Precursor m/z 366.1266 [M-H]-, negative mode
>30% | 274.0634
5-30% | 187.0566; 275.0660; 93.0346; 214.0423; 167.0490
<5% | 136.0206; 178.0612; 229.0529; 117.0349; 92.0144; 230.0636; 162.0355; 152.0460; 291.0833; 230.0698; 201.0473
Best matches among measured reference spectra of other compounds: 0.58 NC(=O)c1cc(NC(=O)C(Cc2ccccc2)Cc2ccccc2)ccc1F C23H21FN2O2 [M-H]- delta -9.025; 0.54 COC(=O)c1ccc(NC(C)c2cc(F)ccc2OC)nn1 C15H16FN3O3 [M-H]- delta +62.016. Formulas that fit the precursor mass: C13H24ClFN5O2P (-0.4 ppm), C20H18FN3O3 (+1.8 ppm), C12H19F6N3O3 (+2.2 ppm), C12H25F4N3OS2 (-9.9 ppm); 91 CHNOPSFCl formulas within 10 ppm. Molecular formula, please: C20H18FN3O3. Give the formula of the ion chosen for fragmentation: C20H17FN3O3-. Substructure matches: ester, methoxy, benzene ring, aryl fluoride. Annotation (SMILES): COC(=O)c1ccc(NC(C)c2ccc(Oc3ccccc3)c(F)c2)nn1. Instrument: Bruker timsTOF Pro 2. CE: 40 eV. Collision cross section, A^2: 196.7.
